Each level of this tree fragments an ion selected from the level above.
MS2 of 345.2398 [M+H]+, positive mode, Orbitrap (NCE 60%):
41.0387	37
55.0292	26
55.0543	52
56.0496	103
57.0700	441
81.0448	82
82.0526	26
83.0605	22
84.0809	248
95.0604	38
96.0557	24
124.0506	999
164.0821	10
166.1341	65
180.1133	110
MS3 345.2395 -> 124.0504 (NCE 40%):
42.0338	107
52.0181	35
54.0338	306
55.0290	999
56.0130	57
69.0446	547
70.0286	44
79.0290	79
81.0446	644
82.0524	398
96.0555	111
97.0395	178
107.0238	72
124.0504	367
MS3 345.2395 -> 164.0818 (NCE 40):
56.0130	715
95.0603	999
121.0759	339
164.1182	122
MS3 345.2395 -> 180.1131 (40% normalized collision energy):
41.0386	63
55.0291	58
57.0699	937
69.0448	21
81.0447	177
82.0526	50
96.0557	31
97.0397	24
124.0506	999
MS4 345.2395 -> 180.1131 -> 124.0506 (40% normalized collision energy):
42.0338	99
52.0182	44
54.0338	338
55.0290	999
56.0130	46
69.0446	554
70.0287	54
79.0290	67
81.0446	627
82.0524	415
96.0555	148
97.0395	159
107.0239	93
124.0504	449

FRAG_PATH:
C18H29N6O+ -(C13H23N3)-> C5H6N3O+
C18H29N6O+ -(C10H19N3)-> C8H10N3O+
C18H29N6O+ -(C9H15N3)-> C9H14N3O+ -(C4H8)-> C5H6N3O+
FORMULA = C18H28N6O
SMILES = C1CN(C(=O)Nc2cnn(CC(C)C)c2C)CCC1c1ccnn1C
